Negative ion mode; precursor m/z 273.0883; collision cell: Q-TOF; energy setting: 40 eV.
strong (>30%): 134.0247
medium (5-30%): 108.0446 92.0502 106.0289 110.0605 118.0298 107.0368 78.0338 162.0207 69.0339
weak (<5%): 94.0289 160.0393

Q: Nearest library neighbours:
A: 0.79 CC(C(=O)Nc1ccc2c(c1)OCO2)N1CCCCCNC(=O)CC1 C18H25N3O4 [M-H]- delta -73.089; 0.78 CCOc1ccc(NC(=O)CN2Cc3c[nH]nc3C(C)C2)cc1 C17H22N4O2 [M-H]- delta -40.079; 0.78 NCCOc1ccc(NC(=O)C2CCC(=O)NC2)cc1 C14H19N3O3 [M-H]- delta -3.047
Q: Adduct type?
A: [M-H]-
Q: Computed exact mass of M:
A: 274.0954
Q: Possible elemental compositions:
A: C14H14N2O4 (+0.8 ppm), C11H18ClF3O2 (+3.0 ppm), C9H15ClN6O2 (+3.9 ppm), C15H10N6 (-4.1 ppm), C13H19ClO4 (-5.9 ppm); 33 CHNOPSFCl formulas within 10 ppm
Q: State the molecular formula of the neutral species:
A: C14H14N2O4
Q: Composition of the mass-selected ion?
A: C14H13N2O4-
Q: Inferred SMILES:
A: Cc1noc(C)c1CC(=O)Nc1ccc2c(c1)OCO2
